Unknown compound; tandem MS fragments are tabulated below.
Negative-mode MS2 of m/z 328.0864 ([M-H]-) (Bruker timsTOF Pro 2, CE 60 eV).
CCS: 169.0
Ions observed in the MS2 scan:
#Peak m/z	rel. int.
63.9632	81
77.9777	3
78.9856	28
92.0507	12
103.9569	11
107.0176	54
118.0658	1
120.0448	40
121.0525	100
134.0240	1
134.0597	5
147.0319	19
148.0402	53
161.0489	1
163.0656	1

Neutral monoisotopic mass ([M-H]-): 328.0864 + 1.0073 = 329.0937 Da
Taking C14H19NO6S from the 62 candidates at 10 ppm (+1.1 ppm error, RDBE 6).
Fragment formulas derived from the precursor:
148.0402 C8H6NO2-, loss of C6H12O4S
134.0597 C8H8NO-, loss of C6H10O5S
120.0448 C7H6NO-, loss of C7H12O5S
107.0176 C3H7O2S-, loss of C11H11NO4
103.9569 C2O3S-, loss of C12H18NO3
92.0507 C6H6N-, loss of C8H12O6S
78.9856 CH3O2S-, loss of C13H15NO4
63.9632 O2S-, loss of C14H18NO4
Annotation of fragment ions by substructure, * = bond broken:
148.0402 *Oc1ccc(NC(*)=O)c(C)c1
120.0448 *Nc1ccc(O*)cc1C
107.0176 *S(=O)(=O)C(C)C
103.9569 *C(=O)CS(*)(=O)=O
Formula C14H19NO6S - structure Cc1cc(OCC(=O)O)ccc1NC(=O)CS(=O)(=O)C(C)C.
